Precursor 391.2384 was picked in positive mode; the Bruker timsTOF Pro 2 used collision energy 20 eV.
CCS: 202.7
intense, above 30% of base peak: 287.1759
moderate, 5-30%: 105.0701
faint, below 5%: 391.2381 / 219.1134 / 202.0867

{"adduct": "[M+H]+", "formula": "C25H30N2O2", "smiles": "CC(c1ccccc1)N(C(=O)c1ccc(CN2CCCC2=O)cc1)C1CCCC1", "name": "N-cyclopentyl-4-[(2-oxopyrrolidin-1-yl)methyl]-N-(1-phenylethyl)benzamide"}
